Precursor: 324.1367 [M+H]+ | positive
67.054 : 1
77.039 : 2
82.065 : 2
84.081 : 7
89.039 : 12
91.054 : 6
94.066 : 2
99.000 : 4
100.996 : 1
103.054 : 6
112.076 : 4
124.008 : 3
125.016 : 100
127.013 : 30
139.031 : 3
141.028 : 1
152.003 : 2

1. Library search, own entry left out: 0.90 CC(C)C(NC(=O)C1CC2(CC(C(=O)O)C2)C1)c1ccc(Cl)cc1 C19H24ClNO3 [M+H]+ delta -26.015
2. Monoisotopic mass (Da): 323.1288
3. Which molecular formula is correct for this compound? C17H22ClNO3
4. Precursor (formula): C17H23ClNO3+
5. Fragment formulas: 125.016 C7H6Cl+; 112.076 C6H10NO+; 91.054 C7H7+; 89.039 C7H5+; 84.081 C5H10N+
6. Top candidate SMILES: CC(C)C(C(=O)N1CCC(C(=O)O)CC1)c1cccc(Cl)c1
7. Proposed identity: 1-[2-(3-chlorophenyl)-3-methylbutanoyl]piperidine-4-carboxylic acid
8. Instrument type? Bruker timsTOF Pro 2
9. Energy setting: 60 eV
10. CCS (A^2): 175.3
